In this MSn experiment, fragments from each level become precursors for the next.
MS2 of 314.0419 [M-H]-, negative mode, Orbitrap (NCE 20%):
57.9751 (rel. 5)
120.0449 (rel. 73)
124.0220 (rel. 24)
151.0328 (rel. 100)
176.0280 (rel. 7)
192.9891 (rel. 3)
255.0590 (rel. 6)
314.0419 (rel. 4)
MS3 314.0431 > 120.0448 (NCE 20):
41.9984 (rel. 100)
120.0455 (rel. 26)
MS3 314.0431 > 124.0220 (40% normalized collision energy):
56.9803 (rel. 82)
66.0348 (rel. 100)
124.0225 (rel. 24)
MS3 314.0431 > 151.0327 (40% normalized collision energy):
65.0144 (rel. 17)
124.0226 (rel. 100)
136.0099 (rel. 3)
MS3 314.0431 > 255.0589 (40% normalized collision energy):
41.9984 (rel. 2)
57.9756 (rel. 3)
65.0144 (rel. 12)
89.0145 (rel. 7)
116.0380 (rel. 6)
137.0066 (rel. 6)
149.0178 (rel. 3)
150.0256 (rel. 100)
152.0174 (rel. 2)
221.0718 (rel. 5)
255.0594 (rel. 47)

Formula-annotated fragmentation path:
C15H12N3OS2- -(C8H6N2S2)-> C7H6NO-
C15H12N3OS2- -(C9H6N2OS)-> C6H6NS-
C15H12N3OS2- -(C8H5NOS)-> C7H7N2S-
C15H12N3OS2- -(CHNS)-> C14H11N2OS-
Q: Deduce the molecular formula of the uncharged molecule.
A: C15H13N3OS2
Q: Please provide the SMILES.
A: Cc1sc(NC(=S)NC(=O)c2ccccc2)c(C#N)c1C
Q: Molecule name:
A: N-benzoyl-N'-(3-cyano-4,5-dimethyl-2-thienyl)thiourea
